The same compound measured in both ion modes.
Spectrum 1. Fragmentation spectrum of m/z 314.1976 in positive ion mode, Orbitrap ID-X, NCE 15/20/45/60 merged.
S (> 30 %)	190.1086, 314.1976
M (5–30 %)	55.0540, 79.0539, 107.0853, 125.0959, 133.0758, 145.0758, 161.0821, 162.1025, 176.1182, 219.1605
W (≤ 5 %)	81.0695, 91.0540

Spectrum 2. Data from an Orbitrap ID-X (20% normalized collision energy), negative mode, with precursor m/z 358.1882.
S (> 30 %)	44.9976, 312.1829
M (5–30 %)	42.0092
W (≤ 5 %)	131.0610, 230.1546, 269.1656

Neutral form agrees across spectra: 313.1903 from 314.1976 as [M+H]+, 313.1900 from 358.1882 as [M+HCOO]-.
1. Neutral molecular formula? C17H23N5O
2. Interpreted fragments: from the [M+HCOO]- precursor, 312.1829 C17H22N5O-
3. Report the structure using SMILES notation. Cc1ccc(-n2nnnc2CNC(=O)CCC2CCCC2)cc1
